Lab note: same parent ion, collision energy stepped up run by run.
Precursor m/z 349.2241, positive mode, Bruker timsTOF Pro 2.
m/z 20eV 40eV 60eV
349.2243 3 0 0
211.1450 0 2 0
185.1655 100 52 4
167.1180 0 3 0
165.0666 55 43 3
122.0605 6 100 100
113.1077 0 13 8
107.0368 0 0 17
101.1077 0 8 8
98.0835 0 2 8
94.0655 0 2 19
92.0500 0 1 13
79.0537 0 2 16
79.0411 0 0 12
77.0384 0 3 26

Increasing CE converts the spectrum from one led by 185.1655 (C10H21N2O+) to one led by 122.0605 (C7H8NO+).
Adduct: [M+H]+. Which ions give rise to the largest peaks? 185.1655 C10H21N2O+, 165.0666 C8H9N2O2+, 122.0605 C7H8NO+, 113.1077 C6H13N2+, 94.0655 C6H8N+, 92.0500 C6H6N+, 79.0537 C6H7+, 77.0384 C6H5+. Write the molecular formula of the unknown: C18H28N4O3. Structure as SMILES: O(C)c1cccc(CNC(=O)N2CCN(C3CCOCC3)CC2C)n1.
